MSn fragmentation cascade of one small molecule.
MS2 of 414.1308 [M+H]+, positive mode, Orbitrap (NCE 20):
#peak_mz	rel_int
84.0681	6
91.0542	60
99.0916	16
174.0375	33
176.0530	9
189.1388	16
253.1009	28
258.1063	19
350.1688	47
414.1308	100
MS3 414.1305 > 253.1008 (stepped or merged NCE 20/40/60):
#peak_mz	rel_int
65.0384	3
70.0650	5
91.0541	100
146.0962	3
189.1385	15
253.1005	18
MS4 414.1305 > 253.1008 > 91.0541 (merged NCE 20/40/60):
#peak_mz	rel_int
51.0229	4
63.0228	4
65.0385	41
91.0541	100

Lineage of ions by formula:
C21H24N3O2S2+ -(C9H7NS)-> C12H17N2O2S+ -(C5H10N2O2S)-> C7H7+
formula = C21H23N3O2S2
smiles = O=S(=O)(Cc1ccccc1)N1CCN(Cc2nc(-c3ccccc3)cs2)CC1
